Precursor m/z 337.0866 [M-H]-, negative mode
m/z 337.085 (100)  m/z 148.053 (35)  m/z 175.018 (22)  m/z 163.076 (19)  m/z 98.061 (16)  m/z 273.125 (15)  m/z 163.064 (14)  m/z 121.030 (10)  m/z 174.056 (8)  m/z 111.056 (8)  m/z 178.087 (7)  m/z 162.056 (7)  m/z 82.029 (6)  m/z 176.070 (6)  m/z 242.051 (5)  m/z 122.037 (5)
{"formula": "C15H18N2O5S", "fragments": "178.087 C10H12NO2-; 175.018 C5H7N2O3S-; 163.076 C10H11O2-; 163.064 C9H9NO2-; 162.056 C9H8NO2-; 148.053 C9H8O2-; 121.030 C7H5O2-; 98.061 C5H8NO-", "smiles": "COc1cccc2c1OCC(NS(=O)(=O)Cc1nocc1C)C2", "instrument": "Bruker timsTOF Pro 2", "collision_energy": "stepped 20/40/60 eV", "ccs": "188.9"}
